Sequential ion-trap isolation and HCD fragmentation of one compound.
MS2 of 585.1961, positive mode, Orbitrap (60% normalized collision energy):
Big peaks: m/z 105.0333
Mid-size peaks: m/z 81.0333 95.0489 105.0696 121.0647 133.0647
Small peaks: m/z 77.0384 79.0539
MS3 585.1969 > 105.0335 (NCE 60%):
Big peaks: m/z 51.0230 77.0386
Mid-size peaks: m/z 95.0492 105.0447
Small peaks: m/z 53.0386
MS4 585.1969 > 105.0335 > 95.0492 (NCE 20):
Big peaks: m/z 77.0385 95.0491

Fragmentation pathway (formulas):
C30H33O12+ -(C23H28O11)-> C7H5O+
adduct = [M+H]+
formula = C30H32O12
np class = Terpenoids; Monoterpenoids; Pinane monoterpenoids
smiles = OC1C(OC23CC4C5(O)CC2(C)OC(O5)C43COC(=O)c2ccccc2)OC(COC(=O)c2ccccc2)C(O)C1O
name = Benzoylpaeoniflorin
